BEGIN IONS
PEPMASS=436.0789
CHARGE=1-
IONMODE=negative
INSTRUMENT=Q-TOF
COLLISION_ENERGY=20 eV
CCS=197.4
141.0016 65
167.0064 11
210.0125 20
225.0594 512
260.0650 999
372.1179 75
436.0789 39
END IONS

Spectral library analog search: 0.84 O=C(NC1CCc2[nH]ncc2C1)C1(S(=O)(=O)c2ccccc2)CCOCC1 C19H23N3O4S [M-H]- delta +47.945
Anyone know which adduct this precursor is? [M-H]-
Monoisotopic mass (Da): 437.0864
Formula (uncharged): C21H21ClFNO4S
What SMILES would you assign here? O=C(NC1CC1c1ccc(Cl)c(F)c1)C1(S(=O)(=O)c2ccccc2)CCOCC1
